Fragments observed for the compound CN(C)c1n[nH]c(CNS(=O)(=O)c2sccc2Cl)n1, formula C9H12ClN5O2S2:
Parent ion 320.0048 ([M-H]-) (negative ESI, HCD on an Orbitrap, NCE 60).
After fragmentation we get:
Peak | ProductMz | Rel. Int. | ion
1 | 195.930 | 6 | C4H3ClNO2S2-
2 | 116.957 | 9 | C4H2ClS-
3 | 77.965 | 100 | NO2S-
